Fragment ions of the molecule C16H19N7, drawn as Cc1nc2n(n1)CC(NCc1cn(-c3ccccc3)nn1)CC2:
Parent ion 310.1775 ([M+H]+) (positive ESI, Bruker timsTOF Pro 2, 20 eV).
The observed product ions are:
136.087 [1000] = C7H10N3+ | 189.114 [969] = C10H13N4+ | 310.178 [901] = C16H20N7+ | 163.098 [388] = C8H11N4+ | 282.171 [377] | 130.066 [323] | 153.114 [176] = C7H13N4+ | 106.065 [119] | 120.081 [101] | 132.081 [93] | 147.093 [66] | 162.103 [60] | 94.065 [56] | 185.108 [48] | 173.108 [43] | 146.083 [43] | 148.087 [38] = C8H10N3+ | 182.097 [33] | 134.071 [33] = C7H8N3+ | 156.081 [32]
CCS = 168.7
